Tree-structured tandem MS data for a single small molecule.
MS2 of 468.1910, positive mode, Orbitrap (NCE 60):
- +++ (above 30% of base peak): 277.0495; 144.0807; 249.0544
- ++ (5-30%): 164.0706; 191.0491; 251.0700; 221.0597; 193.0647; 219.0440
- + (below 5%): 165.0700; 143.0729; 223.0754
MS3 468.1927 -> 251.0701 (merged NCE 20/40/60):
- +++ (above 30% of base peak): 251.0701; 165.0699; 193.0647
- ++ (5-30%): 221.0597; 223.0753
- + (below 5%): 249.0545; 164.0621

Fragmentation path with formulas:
C28H26N3O4+ -(C12H15N3O)-> C16H11O3+
1. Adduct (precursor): [M+H]+
2. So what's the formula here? C28H25N3O4
3. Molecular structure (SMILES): CN1C(=O)c2ccccc2C(C(=O)NCCc2c[nH]c3ccccc23)C1c1ccc2c(c1)OCO2
